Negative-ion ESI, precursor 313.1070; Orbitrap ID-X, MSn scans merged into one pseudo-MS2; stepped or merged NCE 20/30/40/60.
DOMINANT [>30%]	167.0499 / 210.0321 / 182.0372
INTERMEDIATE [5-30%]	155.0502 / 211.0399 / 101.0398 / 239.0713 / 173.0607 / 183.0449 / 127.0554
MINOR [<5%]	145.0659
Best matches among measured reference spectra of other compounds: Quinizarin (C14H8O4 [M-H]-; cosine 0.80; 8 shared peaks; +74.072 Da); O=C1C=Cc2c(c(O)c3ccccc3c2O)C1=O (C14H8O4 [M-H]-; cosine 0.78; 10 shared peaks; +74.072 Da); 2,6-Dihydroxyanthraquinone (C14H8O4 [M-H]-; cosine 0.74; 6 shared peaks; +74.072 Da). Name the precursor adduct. [M-H]-. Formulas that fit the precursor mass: C11H23FN2O3S2 (+2.7 ppm), C16H20F2O2S (-3.0 ppm), C12H23ClO7 (+3.3 ppm), C18H18O5 (-3.7 ppm), C14H14F4N4 (-3.8 ppm); 26 CHNOPSFCl formulas within 5 ppm. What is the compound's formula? C18H18O5. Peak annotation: 239.0713 C15H11O3-; 211.0399 C13H7O3-; 210.0321 C13H6O3-; 173.0607 C11H9O2-; 101.0398 C8H5-. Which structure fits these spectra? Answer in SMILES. O=C(c1ccc(OCC)c(OCC)c1)c1ccccc1C(=O)O.
